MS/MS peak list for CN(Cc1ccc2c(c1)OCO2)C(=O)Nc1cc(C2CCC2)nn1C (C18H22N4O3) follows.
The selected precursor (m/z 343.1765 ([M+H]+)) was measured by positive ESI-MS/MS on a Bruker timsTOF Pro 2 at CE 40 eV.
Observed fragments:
S > 30 %: 178.098 150.067 135.045
W ≤ 5 %: 124.051
CCS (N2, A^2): 186.0
